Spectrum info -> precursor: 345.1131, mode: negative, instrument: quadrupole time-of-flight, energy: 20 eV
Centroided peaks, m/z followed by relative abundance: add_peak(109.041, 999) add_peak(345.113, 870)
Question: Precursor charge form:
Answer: [M-H]-
Question: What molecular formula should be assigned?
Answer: C17H19ClN4O2
Question: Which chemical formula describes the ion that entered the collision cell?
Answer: C17H18ClN4O2-
Question: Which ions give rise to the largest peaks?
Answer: 109.041 C5H5N2O-
Question: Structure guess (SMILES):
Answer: Cn1nc(C(=O)NCC2CCN(c3ccc(Cl)cc3)C2)ccc1=O
